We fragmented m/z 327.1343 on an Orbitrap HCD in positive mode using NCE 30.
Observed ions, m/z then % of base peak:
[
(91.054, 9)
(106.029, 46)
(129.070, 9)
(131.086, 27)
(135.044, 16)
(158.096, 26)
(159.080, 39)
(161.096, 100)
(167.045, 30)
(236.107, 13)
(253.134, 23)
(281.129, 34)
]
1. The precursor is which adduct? [M+H]+
2. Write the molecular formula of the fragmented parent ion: C18H19N2O4+
3. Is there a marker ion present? 91.054 = benzyl/tropylium
4. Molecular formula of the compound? C18H18N2O4
5. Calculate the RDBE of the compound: 11
6. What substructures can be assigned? carboxylic acid; amide; methoxy; benzene ring; pyridine
7. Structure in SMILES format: COc1ccc(C(NC(=O)c2cc(C(=O)O)ccn2)C2CC2)cc1
